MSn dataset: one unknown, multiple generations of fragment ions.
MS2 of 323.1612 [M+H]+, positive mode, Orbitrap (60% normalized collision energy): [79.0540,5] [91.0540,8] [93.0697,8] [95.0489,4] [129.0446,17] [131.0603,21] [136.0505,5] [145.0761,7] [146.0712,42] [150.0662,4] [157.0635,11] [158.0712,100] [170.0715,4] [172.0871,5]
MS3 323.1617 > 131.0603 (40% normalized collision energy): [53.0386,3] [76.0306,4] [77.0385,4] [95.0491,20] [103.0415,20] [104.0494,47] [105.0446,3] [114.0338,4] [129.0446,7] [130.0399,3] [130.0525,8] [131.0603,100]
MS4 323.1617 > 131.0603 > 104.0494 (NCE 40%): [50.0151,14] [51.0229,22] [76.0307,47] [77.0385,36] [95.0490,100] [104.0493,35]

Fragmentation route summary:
C17H19N6O+ -(C9H12N4O)-> C8H7N2+ -(CHN)-> C7H6N+
- Which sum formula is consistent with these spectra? C17H18N6O
- Name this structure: 3-[3-cyclopropyl-1-(quinazolin-4-yl)pyrrolidin-2-yl]-4,5-dihydro-1H-1,2,4-triazol-5-one
- Tentative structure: O=c1[nH]nc(C2C(C3CC3)CCN2c2ncnc3ccccc23)[nH]1
